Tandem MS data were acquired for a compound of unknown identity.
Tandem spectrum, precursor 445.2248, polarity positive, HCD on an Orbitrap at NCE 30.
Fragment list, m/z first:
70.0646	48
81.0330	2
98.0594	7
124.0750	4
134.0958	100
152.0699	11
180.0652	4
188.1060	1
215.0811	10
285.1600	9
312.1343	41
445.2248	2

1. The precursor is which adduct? [M+H]+
2. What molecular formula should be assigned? C26H28N4O3
3. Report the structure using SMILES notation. Cc1ccc(-c2noc(C3CCCN3C(=O)C3CC(=O)N(c4ccc(C)c(C)c4)C3)n2)cc1
4. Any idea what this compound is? 1-(3,4-DIMETHYLPHENYL)-4-{2-[3-(4-METHYLPHENYL)-1,2,4-OXADIAZOL-5-YL]PYRROLIDINE-1-CARBONYL}PYRROLIDIN-2-ONE
